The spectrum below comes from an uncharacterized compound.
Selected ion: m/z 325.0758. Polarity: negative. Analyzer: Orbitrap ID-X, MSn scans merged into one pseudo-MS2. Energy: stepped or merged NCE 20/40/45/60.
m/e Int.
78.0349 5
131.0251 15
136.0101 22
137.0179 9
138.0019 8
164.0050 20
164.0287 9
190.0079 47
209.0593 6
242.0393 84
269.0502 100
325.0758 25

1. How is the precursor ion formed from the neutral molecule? [M-H]-
2. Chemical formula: C16H14N4O2S
3. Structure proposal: CCC(=O)Nc1nc2ccc(NC(=O)c3cccnc3)cc2s1
